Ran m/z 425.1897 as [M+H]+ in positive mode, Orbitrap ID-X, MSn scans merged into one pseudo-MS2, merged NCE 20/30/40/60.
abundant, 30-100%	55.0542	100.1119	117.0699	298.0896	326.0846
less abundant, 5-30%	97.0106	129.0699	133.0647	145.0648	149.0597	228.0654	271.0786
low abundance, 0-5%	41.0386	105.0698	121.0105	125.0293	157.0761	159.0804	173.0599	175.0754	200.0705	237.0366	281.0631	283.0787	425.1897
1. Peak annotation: 326.0846 C18H16NO3S+; 298.0896 C17H16NO2S+; 228.0654 C13H10NO3+; 145.0648 C10H9O+; 117.0699 C9H9+; 100.1119 C6H14N+; 97.0106 C5H5S+; 55.0542 C4H7+
2. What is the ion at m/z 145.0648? C10H9O+
3. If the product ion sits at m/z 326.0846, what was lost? C6H13N
4. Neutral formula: C24H28N2O3S
5. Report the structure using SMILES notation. Cc1cc(C)c2c(=O)cc(C(=O)NCC(c3cccs3)N3CCCCCC3)oc2c1
